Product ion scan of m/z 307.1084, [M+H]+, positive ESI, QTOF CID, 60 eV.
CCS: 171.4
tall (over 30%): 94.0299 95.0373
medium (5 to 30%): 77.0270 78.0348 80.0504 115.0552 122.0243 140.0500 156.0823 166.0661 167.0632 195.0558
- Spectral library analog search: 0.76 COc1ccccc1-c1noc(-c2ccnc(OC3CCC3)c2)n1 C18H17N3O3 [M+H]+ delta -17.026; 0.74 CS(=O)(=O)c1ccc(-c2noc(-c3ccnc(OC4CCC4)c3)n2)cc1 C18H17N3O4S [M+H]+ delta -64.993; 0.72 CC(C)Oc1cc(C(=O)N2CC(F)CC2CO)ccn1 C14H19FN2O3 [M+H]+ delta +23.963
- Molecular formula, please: C18H14N2O3
- SMILES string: O=C(Nc1ccccc1Oc1ccccc1)c1cc[nH]c(=O)c1
